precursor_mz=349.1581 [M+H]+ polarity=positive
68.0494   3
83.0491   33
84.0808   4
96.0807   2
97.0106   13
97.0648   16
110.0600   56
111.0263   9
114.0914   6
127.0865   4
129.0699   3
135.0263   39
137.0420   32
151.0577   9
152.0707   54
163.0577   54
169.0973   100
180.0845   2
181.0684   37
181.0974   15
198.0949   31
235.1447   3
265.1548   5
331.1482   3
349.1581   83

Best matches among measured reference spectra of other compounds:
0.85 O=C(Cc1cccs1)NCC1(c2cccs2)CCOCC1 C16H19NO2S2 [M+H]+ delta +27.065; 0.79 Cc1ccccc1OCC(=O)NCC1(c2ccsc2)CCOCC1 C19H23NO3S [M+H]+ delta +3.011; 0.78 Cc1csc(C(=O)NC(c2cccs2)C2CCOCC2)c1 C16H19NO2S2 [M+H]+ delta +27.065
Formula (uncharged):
C18H24N2O3S
Total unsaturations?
8
Annotated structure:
C(CC(=O)NCC1(c2ccsc2)CCOCC1)c1c(C)noc1C
Instrument:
Orbitrap ID-X
Energy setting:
NCE 30%
